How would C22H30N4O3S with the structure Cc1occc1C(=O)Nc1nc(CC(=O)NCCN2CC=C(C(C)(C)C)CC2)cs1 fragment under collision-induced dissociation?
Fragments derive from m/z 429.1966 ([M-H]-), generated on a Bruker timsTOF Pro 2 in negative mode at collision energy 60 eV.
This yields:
149.036 → 1.00
113.017 → 0.29 (C4H5N2S-)
221.039 → 0.16
141.001 → 0.12
107.024 → 0.03
187.050 → 0.03
121.040 → 0.03
81.034 → 0.02 (C5H5O-)
Ion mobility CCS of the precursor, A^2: 200.6
